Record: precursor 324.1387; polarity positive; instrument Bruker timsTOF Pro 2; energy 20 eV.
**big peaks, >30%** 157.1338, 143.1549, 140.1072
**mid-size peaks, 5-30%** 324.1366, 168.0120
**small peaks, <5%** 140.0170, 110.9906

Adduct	[M+H]+
Neutral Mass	323.1304
Precursor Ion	C15H22N3O3S+
Fragments	168.0120 C7H6NO2S+; 157.1338 C8H17N2O+; 143.1549 C8H19N2+; 140.1072 C8H14NO+
Formula	C15H21N3O3S
Rdbe	7
Groups	amide; lactam; thiophene
Smiles	O=C(CNC(=O)c1ccsc1)NCCN1CCCCCC1=O
